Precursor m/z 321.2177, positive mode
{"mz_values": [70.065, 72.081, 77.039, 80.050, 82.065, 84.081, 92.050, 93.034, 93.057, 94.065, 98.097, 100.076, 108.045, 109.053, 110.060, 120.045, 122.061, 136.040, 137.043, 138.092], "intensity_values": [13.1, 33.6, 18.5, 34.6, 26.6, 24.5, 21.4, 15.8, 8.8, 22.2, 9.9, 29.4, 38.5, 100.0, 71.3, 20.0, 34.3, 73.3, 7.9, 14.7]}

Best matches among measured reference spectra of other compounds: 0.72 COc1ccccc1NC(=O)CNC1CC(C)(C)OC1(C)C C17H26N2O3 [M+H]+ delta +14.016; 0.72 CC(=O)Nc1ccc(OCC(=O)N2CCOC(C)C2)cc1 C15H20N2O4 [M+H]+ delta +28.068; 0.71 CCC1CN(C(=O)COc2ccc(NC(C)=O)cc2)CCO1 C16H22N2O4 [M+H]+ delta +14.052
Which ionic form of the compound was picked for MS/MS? [M+H]+
Empirical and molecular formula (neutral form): C18H28N2O3
Major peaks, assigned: 136.040 C7H6NO2+; 110.060 C6H8NO+; 109.053 C6H7NO+
What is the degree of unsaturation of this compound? 6
Predicted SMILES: CCOc1ccccc1NC(=O)CNC1CC(C)(C)OC1(C)C
Instrument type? Bruker timsTOF Pro 2
Which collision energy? 60 eV
Collision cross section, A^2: 181.8
